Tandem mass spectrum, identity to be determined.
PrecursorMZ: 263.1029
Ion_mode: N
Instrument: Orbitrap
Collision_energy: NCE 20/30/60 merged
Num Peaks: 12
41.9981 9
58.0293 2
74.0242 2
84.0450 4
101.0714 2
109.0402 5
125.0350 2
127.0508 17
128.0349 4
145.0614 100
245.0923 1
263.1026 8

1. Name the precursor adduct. [M-H]-
2. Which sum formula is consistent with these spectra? C13H16N2O4
3. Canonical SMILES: c1ccccc1CC(=O)NC(CCC(N)=O)C(=O)O
4. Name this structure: Phenylacetylglutamine
5. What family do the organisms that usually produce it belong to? Hominidae
